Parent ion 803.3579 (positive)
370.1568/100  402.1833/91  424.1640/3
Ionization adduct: [2M+H]+
Monoisotopic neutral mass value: 401.1751
Formula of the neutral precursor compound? C21H24FN3O4
Translate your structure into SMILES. CCCc1c(C(=O)Nc2ccc(F)c(N3CCCC3=O)c2)[nH]c(C)c1C(=O)OC
Which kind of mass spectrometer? Bruker timsTOF Pro 2
CE: 20 eV
Collision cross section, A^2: 276.7
